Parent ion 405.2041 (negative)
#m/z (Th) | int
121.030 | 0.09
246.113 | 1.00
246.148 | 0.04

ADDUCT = [M+HCOO]-
NEUTRAL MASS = 360.2049
CANDIDATE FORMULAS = C23H27F3 (-1.6 ppm), C19H33ClO4 (-2.3 ppm), C20H28N2O4 (+2.7 ppm), C17H32N2O4S (-6.6 ppm), C11H27F3N8S (+7.6 ppm); 39 CHNOPSFCl formulas within 10 ppm
FORMULA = C20H28N2O4
SMILES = CC(C)(C)CNC(=O)c1ccc(C(=O)N2CCOCC23CCOC3)cc1
INSTRUMENT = Bruker timsTOF Pro 2
COLLISION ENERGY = 60 eV
CCS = 203.3
